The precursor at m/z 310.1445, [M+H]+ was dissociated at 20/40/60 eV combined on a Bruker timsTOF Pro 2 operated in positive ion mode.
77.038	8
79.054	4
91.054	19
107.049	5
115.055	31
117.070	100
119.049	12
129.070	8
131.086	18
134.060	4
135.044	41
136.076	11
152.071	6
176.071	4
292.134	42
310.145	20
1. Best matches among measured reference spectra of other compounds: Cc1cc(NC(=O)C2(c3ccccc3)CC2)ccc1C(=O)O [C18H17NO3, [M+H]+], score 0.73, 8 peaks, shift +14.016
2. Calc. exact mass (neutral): 309.1365
3. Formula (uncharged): C19H19NO3
4. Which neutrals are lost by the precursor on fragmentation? H2O (water) to 292.134
5. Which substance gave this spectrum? 3-{[2-(2,3-dihydro-1H-inden-1-yl)acetamido]methyl}benzoic acid
6. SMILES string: O=C(CC1CCc2ccccc21)NCc1cccc(C(=O)O)c1
